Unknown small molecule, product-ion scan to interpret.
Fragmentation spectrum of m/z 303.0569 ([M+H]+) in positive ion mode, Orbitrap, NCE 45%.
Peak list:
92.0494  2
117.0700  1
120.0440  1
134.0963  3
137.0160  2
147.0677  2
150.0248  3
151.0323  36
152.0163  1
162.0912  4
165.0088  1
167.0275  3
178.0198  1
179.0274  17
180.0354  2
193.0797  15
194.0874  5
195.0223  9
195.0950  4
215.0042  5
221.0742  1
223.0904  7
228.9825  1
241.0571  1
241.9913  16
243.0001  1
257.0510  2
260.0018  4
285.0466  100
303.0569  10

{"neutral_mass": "302.0490", "precursor_ion": "C11H16N2O4PS+", "fragments": "285.0466 C11H14N2O3PS+, 179.0274 C8H7N2OS+, 151.0323 C7H7N2S+", "neutral_losses": "H2O (water) to 285.0466", "formula": "C11H15N2O4PS", "rdbe": "6", "class": "Organoheterocyclic compounds > Azoles > Thiazoles", "groups": "furan; thiazole", "smiles": "CC(C)Cc1sc(N)nc1-c1ccc(P(=O)(O)O)o1"}
